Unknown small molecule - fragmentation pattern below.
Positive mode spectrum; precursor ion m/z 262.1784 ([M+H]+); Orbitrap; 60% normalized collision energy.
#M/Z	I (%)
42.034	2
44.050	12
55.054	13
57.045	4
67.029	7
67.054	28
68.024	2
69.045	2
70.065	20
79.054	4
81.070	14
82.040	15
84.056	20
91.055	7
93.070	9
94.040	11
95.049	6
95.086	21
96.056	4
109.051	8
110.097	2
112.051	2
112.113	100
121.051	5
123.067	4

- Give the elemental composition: C12H19N7
- Resolved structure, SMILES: CNC1(CNc2nccn3nnnc23)CCCCC1
- What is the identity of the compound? N-{[1-(methylamino)cyclohexyl]methyl}-[1,2,3,4]tetrazolo[1,5-a]pyrazin-8-amine
